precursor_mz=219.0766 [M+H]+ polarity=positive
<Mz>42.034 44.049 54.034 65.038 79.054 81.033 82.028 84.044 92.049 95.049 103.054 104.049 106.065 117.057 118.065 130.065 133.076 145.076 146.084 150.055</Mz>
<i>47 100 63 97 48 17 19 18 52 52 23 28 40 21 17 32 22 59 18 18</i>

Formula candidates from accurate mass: C11H10N2O3 (+0.8 ppm), C9H12F2N2S (+1.8 ppm), C7H14F3O2P (+4.5 ppm), C6H11ClN6O (+4.8 ppm); 7 CHNOPSFCl formulas within 5 ppm. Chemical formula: C11H10N2O3. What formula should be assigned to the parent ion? C11H11N2O3+. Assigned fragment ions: 145.076 C9H9N2+, 106.065 C7H8N+, 95.049 C6H7O+, 92.049 C6H6N+, 79.054 C6H7+, 54.034 C3H4N+, 44.049 C2H6N+, 42.034 C2H4N+. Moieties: carboxylic acid, lactam, benzene ring. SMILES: CC1=NN(c2ccc(C(=O)O)cc2)C(=O)C1. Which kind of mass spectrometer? Orbitrap ID-X. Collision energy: 60% (normalized).
